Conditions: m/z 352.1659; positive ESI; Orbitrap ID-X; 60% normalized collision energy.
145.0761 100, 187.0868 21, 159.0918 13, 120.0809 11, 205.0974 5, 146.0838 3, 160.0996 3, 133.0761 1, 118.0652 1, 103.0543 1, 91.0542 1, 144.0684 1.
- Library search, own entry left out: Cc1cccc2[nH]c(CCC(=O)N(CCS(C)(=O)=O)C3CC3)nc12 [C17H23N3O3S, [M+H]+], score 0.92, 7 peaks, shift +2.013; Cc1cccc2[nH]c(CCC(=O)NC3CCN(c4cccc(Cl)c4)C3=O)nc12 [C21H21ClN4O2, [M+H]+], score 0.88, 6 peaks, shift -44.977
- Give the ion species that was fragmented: [M+H]+
- Which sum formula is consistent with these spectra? C20H21N3O3
- Annotate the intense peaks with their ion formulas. 187.0868 C11H11N2O+; 159.0918 C10H11N2+; 146.0838 C9H10N2+; 145.0761 C9H9N2+; 120.0809 C8H10N+
- Indicative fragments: 120.0809 = phenylalanine immonium
- Propose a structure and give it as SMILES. O=C(O)C(Cc1ccccc1)NC(=O)CCc1ccc2c(c1)ncn2C
- Identify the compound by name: (S)-2-(3-(1-methyl-1H-benzo(d)imidazol-5-yl)propanamido)-3-phenylpropanoic acid
